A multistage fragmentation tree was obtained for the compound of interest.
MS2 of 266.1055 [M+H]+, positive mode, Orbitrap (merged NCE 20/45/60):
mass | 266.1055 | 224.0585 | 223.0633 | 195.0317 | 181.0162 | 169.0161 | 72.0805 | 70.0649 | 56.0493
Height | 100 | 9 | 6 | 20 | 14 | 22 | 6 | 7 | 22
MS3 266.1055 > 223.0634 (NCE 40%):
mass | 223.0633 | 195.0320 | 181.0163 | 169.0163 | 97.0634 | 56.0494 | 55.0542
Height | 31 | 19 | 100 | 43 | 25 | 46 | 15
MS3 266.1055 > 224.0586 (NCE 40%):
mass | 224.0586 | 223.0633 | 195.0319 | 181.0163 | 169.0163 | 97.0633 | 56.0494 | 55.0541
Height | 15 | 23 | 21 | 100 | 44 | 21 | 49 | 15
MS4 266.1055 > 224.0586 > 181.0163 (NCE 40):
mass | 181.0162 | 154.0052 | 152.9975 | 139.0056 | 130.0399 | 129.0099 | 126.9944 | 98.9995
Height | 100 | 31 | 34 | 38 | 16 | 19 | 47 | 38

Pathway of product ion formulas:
C13H17ClN3O+ -(C2H5N)-> C11H12ClN2O+
C13H17ClN3O+ -(C3H6)-> C10H11ClN3O+ -(C2H5N)-> C8H6ClN2O+
Give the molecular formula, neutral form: C13H16ClN3O. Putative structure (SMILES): CC1CCN(c2nc3cc(Cl)ccc3o2)CCN1.
